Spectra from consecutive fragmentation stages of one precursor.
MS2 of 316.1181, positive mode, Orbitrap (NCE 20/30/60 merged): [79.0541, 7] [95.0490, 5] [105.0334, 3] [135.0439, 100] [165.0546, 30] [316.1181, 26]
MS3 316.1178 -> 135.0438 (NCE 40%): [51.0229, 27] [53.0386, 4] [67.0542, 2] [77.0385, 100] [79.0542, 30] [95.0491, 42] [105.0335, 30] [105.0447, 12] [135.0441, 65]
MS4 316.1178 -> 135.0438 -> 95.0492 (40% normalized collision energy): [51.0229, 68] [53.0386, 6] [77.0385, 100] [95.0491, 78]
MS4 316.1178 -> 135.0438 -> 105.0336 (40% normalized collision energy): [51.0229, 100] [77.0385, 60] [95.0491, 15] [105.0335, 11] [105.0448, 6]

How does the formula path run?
C17H18NO5+ -(C9H11NO3)-> C8H7O2+ -(C2O)-> C6H7O+
C17H18NO5+ -(C9H11NO3)-> C8H7O2+ -(CH2O)-> C7H5O+
Question: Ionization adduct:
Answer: [M+H]+
Question: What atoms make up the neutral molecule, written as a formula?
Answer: C17H17NO5
Question: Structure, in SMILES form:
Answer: COc1cccc(OC)c1C(=O)NCc1ccc2c(c1)OCO2
